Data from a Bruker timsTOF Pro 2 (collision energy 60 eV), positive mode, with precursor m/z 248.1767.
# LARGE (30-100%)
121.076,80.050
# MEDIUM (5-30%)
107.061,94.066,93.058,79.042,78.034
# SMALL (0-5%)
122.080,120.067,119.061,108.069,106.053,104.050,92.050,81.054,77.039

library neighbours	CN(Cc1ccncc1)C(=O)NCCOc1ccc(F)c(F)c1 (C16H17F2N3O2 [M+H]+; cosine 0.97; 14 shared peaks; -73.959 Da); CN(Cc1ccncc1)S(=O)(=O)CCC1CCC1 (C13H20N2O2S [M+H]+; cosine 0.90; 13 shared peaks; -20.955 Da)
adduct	[M+H]+
neutral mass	247.1685
formula	C14H21N3O
fragments	121.076 C7H9N2+; 107.061 C6H7N2+; 104.050 C7H6N+; 94.066 C6H8N+; 93.058 C6H7N+; 80.050 C5H6N+; 79.042 C5H5N+; 78.034 C5H4N+
smiles	C1CCCCC1NC(=O)N(C)Cc1ccncc1
